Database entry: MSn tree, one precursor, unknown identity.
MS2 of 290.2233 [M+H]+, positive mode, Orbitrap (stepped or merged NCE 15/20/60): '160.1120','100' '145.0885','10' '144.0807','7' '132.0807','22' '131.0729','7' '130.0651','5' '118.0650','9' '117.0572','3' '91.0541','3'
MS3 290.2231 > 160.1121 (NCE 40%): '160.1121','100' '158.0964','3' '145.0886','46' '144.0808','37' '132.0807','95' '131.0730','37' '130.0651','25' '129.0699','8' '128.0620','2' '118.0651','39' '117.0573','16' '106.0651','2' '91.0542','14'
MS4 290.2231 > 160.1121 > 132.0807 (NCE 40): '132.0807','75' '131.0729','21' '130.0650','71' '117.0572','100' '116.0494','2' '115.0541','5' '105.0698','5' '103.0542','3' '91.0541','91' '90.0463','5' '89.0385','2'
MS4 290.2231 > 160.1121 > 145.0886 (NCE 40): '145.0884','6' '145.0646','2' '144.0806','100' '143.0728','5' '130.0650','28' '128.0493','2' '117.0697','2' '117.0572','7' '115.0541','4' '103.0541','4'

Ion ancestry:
C17H28N3O+ -(C6H14N2O)-> C11H14N+ -(C2H4)-> C9H10N+
C17H28N3O+ -(C6H14N2O)-> C11H14N+ -(CH3)-> C10H11N+
What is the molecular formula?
C17H27N3O
Putative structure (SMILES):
CC(C)NC(=O)CCNC1CCCN(C)c2ccccc21
